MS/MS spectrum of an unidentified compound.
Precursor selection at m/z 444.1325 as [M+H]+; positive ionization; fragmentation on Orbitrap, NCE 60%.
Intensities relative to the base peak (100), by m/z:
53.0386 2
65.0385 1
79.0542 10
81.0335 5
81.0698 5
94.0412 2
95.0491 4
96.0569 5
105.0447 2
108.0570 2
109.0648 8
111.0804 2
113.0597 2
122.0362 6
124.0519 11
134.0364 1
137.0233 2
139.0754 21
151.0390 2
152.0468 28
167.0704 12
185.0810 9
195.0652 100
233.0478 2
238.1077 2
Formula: C22H22ClN3O5
Smiles: c1cc(=O)n(CCNC(=O)c2cc(OC)c(OC)c(OC)c2)nc1-c1ccc(Cl)cc1
